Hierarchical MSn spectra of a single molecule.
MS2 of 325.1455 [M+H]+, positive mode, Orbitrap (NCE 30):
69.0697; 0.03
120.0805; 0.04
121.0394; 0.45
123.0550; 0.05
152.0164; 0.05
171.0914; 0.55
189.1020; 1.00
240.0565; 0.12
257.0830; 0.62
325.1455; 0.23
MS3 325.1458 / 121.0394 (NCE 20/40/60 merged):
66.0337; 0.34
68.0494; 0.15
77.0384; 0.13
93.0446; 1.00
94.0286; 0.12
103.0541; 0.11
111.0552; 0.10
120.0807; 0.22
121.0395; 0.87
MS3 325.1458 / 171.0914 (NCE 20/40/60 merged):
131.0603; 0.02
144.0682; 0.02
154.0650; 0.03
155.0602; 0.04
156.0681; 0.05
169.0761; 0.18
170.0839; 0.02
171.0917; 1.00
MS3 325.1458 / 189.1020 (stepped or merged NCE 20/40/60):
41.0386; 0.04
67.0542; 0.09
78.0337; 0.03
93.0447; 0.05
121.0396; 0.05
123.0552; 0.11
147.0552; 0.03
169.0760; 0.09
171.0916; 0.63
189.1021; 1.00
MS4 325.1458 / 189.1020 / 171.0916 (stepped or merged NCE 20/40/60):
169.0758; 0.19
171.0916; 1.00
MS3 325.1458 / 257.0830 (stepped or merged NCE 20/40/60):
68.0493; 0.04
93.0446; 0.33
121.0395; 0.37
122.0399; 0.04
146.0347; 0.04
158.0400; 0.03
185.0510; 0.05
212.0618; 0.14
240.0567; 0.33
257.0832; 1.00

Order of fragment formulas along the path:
C18H18FN4O+, minus C5H8 gives C13H10FN4O+
Formula: C18H17FN4O
Smiles: Fc1cccc(-c2noc(-c3cccnc3NC3CCCC3)n2)c1
Name: N-cyclopentyl-3-[3-(3-fluorophenyl)-1,2,4-oxadiazol-5-yl]pyridin-2-amine
